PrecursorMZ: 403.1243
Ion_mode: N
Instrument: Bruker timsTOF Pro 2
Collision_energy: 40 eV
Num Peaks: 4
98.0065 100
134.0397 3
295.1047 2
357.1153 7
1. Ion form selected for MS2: [M+HCOO]-
2. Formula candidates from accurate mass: C18H19FN4OS (-0.7 ppm), C16H21F2N2O3P (+0.9 ppm), C12H18F4N4O4 (-0.9 ppm), C15H23N2O6P (-9.1 ppm); 90 CHNOPSFCl formulas within 10 ppm
3. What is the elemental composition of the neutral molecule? C18H19FN4OS
4. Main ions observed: 98.0065 C4H4NS-
5. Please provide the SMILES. CC(=O)NC1(c2nc(C)cs2)CCN(Cc2ccc(F)c(C#N)c2)C1
